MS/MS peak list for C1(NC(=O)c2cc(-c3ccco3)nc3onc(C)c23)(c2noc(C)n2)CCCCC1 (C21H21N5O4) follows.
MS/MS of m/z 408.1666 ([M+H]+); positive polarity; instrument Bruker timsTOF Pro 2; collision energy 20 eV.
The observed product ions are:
408.1676 71
244.0722 100
165.1034 5
123.0925 12
81.0704 2
Ion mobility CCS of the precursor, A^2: 199.3
